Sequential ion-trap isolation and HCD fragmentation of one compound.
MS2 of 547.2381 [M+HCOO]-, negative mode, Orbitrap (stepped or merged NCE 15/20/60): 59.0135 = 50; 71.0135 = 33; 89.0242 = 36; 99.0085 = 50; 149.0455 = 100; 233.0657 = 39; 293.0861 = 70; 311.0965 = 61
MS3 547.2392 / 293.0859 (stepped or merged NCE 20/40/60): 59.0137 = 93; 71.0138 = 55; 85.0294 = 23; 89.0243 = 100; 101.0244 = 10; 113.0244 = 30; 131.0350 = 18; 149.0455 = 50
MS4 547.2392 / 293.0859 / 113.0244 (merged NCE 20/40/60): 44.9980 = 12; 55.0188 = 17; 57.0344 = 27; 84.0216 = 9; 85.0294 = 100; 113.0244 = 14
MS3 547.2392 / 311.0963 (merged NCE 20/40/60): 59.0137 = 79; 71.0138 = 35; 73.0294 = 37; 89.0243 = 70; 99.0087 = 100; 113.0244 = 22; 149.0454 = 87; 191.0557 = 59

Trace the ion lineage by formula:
C25H39O13-, minus C14H22O4 gives C11H17O9-, minus C6H12O6 gives C5H5O3-
C25H39O13-, minus C14H20O3 gives C11H19O10-
Formula: C24H38O11
Np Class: Terpenoids / Apocarotenoids
Smiles: CC1=CC(=O)CC(C)(C)C1C=CC(C)OC1OC(CO)C(O)C(O)C1OC1OCC(O)(CO)C1O
Name: Salvionoside B
